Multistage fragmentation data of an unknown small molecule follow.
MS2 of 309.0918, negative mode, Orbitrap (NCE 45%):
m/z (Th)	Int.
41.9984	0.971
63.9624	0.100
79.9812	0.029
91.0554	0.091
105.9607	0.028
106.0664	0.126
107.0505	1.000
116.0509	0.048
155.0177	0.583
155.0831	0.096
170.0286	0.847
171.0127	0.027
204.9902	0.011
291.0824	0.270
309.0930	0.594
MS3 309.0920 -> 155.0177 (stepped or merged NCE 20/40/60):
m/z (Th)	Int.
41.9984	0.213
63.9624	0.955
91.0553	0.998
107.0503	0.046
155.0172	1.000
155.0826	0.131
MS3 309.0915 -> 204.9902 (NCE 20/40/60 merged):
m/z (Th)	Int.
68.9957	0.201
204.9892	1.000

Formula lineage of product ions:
C14H17N2O4S- -(C7H10N2O2)-> C7H7O2S-
{"adduct": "[M-H]-", "formula": "C14H18N2O4S", "smiles": "c1cccc(C)c1S(=O)(=O)NC(=O)C1CCN(C)C(=O)C1"}
